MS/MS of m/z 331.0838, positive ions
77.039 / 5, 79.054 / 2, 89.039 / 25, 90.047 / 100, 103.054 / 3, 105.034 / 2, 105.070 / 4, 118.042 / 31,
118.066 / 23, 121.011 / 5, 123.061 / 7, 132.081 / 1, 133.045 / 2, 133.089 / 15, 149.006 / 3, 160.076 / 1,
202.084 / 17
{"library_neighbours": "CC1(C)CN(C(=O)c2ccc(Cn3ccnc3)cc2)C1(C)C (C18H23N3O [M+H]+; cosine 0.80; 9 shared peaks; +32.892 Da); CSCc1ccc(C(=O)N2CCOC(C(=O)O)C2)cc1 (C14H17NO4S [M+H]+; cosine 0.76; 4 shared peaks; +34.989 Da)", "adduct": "[M+H]+", "formula": "C13H13F3N4OS", "fragments": "202.084 C10H11F3N+, 121.011 C7H5S+, 118.066 C8H8N+, 89.039 C7H5+, 77.039 C6H5+", "smiles": "FC(F)(F)CN(C)C(=O)c1ccc(CSc2nnc[nH]2)cc1", "name": "N-methyl-4-[(4H-1,2,4-triazol-3-ylsulfanyl)methyl]-N-(2,2,2-trifluoroethyl)benzamide", "instrument": "Bruker timsTOF Pro 2", "collision_energy": "60 eV", "ccs": "169.1"}
